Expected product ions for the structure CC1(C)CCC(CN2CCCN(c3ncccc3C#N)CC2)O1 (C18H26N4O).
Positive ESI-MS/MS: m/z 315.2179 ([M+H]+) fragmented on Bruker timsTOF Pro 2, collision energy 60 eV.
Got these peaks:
Large [>30%]: m/z 103.029, 105.045, 132.056
Medium [5-30%]: m/z 78.034, 95.086, 119.061, 130.041, 146.072, 158.071, 160.087, 172.088
CCS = 171.9
